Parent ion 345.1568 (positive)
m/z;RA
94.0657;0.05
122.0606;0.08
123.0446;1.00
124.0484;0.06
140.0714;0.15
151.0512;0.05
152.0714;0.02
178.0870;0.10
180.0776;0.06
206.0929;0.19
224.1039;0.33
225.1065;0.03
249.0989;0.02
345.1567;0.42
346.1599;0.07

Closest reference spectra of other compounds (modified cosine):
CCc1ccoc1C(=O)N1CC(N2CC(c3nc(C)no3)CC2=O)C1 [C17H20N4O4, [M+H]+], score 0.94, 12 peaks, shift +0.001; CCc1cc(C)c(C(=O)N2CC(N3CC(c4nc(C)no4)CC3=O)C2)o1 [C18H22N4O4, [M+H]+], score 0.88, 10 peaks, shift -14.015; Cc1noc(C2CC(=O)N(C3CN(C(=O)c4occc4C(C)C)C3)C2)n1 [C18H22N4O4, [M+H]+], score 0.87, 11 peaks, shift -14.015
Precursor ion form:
[M+H]+
What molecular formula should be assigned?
C17H20N4O4
Key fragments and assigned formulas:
206.0929 C10H12N3O2+, 140.0714 C7H10NO2+, 123.0446 C7H7O2+
Which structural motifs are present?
amide; lactam; furan
Propose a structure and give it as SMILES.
Cc1noc(C2CC(=O)N(C3CN(C(=O)c4oc(C)cc4C)C3)C2)n1
Instrument:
Bruker timsTOF Pro 2
Which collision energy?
20/40/60 eV combined
CCS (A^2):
182.7
